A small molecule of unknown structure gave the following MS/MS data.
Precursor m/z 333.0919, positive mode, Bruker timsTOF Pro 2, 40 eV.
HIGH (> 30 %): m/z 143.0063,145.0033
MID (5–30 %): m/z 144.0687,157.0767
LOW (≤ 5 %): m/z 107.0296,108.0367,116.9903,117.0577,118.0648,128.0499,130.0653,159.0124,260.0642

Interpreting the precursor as [M+H]+ gives M = 333.0919 - 1.0073, i.e. 332.0846 Da.
10 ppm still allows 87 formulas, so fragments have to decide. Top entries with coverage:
C11H11F3N6O3 +0.5 ppm, 100%
C12H15F2N4O3P -1.1 ppm, 100%
C16H14ClFN4O +1.8 ppm, 100%
C15H14FN4O2P +2.4 ppm, 100%
The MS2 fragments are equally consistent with C16H14ClFN4O and with C11H11F3N6O3; C16H14ClFN4O is the formula (+1.8 ppm, RDBE 11).
Breaking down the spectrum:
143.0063 C7H5ClF+, loss of C9H10N4O
107.0296 C7H4F+, loss of C9H11ClN4O
Taken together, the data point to OCc1cn(-c2ccc(NCc3ccc(F)c(Cl)c3)cc2)nn1 (C16H14ClFN4O).
